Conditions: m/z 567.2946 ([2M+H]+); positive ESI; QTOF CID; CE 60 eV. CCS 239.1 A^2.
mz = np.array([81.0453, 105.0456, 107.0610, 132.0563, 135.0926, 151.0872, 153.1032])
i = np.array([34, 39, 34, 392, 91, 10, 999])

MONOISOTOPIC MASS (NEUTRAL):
283.1433
Ion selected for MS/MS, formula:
C30H35N10O2+
For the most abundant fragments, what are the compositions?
153.1032 C8H13N2O+; 135.0926 C8H11N2+; 132.0563 C7H6N3+
Propose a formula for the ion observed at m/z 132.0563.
C7H6N3+
Molecular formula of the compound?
C15H17N5O
Unsaturation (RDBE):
10
Please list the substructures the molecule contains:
aniline nitrogen, nitrile, pyridine, pyrazole
Predicted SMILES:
N#Cc1ncccc1NCC1CCCOC1c1cn[nH]c1
